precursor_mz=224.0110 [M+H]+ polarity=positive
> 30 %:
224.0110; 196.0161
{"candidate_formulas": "C10H6ClNO3 (+0.5 ppm), C8H8ClF2NS (+1.4 ppm), C8H2FN3O4 (+3.5 ppm), C5H9ClF3NOS (-3.7 ppm), C6H7FNO5P (-3.9 ppm); 12 CHNOPSFCl formulas within 5 ppm", "formula": "C10H6ClNO3", "rdbe": "8", "smiles": "O=C(O)c1cc(=O)c2ccc(Cl)cc2[nH]1", "name": "7-Chlorokynurenic acid", "instrument": "Orbitrap ID-X", "collision_energy": "NCE 20"}
